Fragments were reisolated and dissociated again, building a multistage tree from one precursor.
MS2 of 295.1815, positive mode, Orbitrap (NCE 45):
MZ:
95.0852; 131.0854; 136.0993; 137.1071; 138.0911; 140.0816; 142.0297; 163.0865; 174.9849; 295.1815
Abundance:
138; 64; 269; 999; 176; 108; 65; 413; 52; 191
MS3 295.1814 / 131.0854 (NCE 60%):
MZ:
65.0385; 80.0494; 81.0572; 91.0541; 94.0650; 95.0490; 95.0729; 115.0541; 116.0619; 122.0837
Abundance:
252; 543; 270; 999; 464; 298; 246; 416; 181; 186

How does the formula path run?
C19H23N2O+, minus C9H12N2O gives C10H11+
Ionization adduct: [M+H]+. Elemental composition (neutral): C19H22N2O. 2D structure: Cc1cc(C)c(NC(=O)C2CC2c2ccccc2C)c(C)n1. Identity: rac-(1R,2R)-2-(2-methylphenyl)-N-(2,4,6-trimethylpyridin-3-yl)cyclopropane-1-carboxamide.
